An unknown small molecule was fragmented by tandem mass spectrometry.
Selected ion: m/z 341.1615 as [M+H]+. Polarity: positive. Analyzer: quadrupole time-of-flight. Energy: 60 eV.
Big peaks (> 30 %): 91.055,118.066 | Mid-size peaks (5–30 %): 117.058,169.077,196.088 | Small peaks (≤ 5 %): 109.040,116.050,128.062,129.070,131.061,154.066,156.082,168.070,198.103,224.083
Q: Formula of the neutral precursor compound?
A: C18H20N4O3
Q: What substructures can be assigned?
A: tertiary amine; aniline nitrogen; benzene ring; morpholine; furan
Q: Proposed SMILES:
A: c1(NCc2nc(-c3ccoc3)no2)ccccc1CN1CCOCC1
Q: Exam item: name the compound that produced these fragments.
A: N-{[3-(furan-3-yl)-1,2,4-oxadiazol-5-yl]methyl}-2-[(morpholin-4-yl)methyl]aniline
